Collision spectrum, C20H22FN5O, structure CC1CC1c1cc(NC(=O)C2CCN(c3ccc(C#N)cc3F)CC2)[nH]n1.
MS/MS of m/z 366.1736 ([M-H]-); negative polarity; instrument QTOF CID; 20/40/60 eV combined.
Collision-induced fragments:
                      mz    RelativeIntensity [%]                      Ion
                 115.031                        7                  C7H3N2-
                 121.029                        3                 C5H3N3O-
                 135.037                       62                 C7H4FN2-
                 136.089                       28                 C7H10N3-
                 162.068                       11                 C8H8N3O-
                 209.072                        3                C13H9N2O-
                 230.130                        4               C13H16N3O-
                 366.174                      100              C20H21FN5O-
